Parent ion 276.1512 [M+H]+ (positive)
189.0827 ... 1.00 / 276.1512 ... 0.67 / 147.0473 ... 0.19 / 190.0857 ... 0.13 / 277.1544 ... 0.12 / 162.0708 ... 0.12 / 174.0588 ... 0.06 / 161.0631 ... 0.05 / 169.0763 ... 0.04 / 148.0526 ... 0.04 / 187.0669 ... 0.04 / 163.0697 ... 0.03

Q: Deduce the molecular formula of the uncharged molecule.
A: C15H18FN3O
Q: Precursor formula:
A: C15H19FN3O+
Q: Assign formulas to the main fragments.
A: 189.0827 C11H10FN2+; 187.0669 C11H8FN2+; 174.0588 C10H7FN2+; 169.0763 C11H9N2+; 147.0473 C9H6FN+
Q: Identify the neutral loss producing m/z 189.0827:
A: C4H9NO
Q: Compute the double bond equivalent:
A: 8
Q: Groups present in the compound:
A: amide, benzene ring, pyridine, aryl fluoride
Q: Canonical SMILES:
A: CCN(C)C(=O)C(C)Nc1ccnc2cc(F)ccc12
Q: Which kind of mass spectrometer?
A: Bruker timsTOF Pro 2
Q: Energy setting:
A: stepped 20/40/60 eV
Q: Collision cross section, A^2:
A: 164.8
